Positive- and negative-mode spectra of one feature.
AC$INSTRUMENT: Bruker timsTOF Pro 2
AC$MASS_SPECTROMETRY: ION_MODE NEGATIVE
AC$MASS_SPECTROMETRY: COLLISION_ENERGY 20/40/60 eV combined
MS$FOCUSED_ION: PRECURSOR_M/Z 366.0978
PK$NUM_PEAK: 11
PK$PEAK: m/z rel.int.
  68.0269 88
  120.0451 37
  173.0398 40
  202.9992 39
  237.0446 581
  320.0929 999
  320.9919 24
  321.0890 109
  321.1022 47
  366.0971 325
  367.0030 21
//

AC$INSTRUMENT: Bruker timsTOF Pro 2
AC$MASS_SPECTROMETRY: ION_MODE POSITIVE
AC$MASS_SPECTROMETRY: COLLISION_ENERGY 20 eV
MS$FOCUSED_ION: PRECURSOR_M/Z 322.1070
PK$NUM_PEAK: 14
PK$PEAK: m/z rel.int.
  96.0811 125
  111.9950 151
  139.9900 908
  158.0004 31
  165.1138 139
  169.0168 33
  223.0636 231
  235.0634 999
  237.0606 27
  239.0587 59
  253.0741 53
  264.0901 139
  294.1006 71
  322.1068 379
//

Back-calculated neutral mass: 321.0996 from 366.0978 as [M+HCOO]-, 321.0997 from 322.1070 as [M+H]+.
Question: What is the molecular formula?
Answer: C14H16ClN5O2
Question: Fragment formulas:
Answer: from the [M+H]+ precursor, 235.0634 C12H12ClN2O+, 223.0636 C11H12ClN2O+, 165.1138 C8H13N4+, 139.9900 C6H3ClNO+, 111.9950 C5H3ClN+
Question: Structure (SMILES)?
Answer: O=C(c1ccc(Cl)cn1)N1CCCC(O)(Cn2ccnn2)C1
